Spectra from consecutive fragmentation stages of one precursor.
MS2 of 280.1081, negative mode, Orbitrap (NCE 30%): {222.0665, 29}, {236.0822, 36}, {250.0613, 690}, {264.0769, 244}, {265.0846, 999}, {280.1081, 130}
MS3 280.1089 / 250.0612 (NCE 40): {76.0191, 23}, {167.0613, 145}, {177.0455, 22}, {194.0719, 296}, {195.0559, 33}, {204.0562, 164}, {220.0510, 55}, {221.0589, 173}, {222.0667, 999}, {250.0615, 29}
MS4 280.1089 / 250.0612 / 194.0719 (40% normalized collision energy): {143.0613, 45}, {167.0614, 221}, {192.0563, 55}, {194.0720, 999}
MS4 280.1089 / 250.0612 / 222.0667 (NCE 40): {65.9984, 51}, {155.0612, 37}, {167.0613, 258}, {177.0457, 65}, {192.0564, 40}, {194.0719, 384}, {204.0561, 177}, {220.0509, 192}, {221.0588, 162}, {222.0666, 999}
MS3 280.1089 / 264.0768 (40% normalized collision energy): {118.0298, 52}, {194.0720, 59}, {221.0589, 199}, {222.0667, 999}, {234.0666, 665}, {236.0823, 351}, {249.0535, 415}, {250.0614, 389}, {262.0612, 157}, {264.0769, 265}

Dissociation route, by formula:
C16H14N3O2-, minus C2H6 gives C14H8N3O2-, minus C2O2 gives C12H8N3-
C16H14N3O2-, minus C2H6 gives C14H8N3O2-, minus CO gives C13H8N3O-
C16H14N3O2-, minus CH4 gives C15H10N3O2-
1. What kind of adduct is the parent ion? [M-H]-
2. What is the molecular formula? C16H15N3O2
3. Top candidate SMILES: COc1cc2ncnc(Nc3ccccc3)c2cc1OC
